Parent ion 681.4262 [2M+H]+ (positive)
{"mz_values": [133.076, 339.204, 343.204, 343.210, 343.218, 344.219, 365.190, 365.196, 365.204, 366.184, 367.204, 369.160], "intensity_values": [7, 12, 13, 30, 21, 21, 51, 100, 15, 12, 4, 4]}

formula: C16H28N4O4
groups: ester, amide, tertiary amine, urea, piperidine
name: ethyl 2-[2-({1,4-diazabicyclo[3.2.2]nonane-4-carbonyl}amino)propanamido]propanoate
smiles: CCOC(=O)C(C)NC(=O)C(C)NC(=O)N1CCN2CCC1CC2
instrument: Bruker timsTOF Pro 2
collision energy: 40 eV
